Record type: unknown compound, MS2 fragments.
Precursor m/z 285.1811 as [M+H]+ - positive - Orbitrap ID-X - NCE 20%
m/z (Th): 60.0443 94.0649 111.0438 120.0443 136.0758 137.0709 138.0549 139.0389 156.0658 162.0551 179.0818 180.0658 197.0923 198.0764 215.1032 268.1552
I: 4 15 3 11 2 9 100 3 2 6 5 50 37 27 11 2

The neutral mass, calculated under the [M+H]+ assumption, is 285.1811 - 1.0073 = 284.1738 Da.
Entry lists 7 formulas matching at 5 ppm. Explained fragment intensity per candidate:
C14H24N2O4 +0.8 ppm, 75%
C12H26F2N2OS +1.5 ppm, 47%
C9H25ClN6O2 +3.8 ppm, 32%
C15H20N6 -3.9 ppm, 10%
C8H25N6O3P +4.4 ppm, 35%
Result: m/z 138.0549 explained (C7H8NO2+, C14H24N2O4); not explained (C12H26F2N2OS).
Since C14H24N2O4 explains more fragment intensity than any rival, it was chosen (+0.8 ppm, RDBE 4).
Fragment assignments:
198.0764 C9H12NO4+, loss of C5H13N
197.0923 C9H13N2O3+, loss of C5H12O
180.0658 C9H10NO3+, loss of C5H15NO
138.0549 C7H8NO2+, loss of C7H17NO2
94.0649 C6H8N+, loss of C8H17NO4
Fragment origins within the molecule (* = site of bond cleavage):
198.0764 *OC1C=C(C(=O)O)CC(*)C1NC(C)=O
197.0923 *C1C=C(C(=O)O)CC(N)C1NC(C)=O
180.0658 *C1C=C(C(=O)O)CC(*)C1NC(C)=O
138.0549 *C1C=C(C(=O)O)CC(N)C1*
Identify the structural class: Organic acids and derivatives > Carboxylic acids and derivatives > Amino acids, peptides, and analogues
The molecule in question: Oseltamivir acid (C14H24N2O4), SMILES N(C(C)=O)C1C(N)CC(C(=O)O)=CC1OC(CC)CC.
